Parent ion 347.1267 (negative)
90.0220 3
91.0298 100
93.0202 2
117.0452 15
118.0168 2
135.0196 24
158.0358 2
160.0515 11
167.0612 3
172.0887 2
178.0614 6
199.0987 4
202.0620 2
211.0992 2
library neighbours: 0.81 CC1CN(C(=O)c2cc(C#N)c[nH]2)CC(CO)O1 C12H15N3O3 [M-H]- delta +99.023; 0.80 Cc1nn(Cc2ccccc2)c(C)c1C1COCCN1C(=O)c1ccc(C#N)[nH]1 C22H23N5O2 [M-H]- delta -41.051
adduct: [M-H]-
candidate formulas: C14H27ClF2O3S (+0.7 ppm), C18H16N6O2 (+1.4 ppm), C16H26FO3PS (+4.4 ppm), C10H23F2N4O5P (-9.9 ppm); 83 CHNOPSFCl formulas within 10 ppm
formula: C18H16N6O2
fragments: 160.0515 C8H6N3O-, 117.0452 C7H5N2-, 91.0298 C5H3N2-
groups: amide; nitrile; benzene ring; morpholine
smiles: N#Cc1c[nH]c(C(=O)N2CCOCC2c2ncnn2-c2ccccc2)c1
name: 5-[3-(1-phenyl-1H-1,2,4-triazol-5-yl)morpholine-4-carbonyl]-1H-pyrrole-3-carbonitrile
instrument: Bruker timsTOF Pro 2
collision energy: 40 eV
ccs: 176.9
